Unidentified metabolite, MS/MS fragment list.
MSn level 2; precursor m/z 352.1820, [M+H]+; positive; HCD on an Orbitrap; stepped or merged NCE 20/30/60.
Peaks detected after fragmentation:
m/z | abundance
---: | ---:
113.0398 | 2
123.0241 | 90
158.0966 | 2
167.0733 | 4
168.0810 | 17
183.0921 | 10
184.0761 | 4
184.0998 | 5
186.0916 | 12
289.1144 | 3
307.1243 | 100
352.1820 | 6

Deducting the [M+H]+ adduct from the precursor gives 352.1820 - 1.0073 = 351.1747 Da.
formula_candidates=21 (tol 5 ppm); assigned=C21H22FN3O; error=+0.1 ppm; rdbe=12
Candidate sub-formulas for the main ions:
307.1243 C19H16FN2O+, loss of dimethylamine or ethylamine (C2H7N)
184.0998 C12H12N2+, loss of C9H11FNO
183.0921 C12H11N2+, loss of C9H12FNO
168.0810 C12H10N+, loss of C9H13FN2O
123.0241 C7H4FO+, loss of C14H19N3
Here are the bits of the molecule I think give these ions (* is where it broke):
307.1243 *C1CCc2[nH]c3ccc(NC(=O)c4ccc(F)cc4)cc3c2C1
184.0998 *Nc1ccc2[nH]c3c(c2c1)CC(*)CC3
183.0921 *Nc1ccc2[nH]c3c(c2c1)CC(*)CC3
168.0810 *c1ccc2[nH]c3c(c2c1)CC(*)CC3
The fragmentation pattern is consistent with CN(C)C1CCc2[nH]c3ccc(NC(=O)c4ccc(F)cc4)cc3c2C1, formula C21H22FN3O.
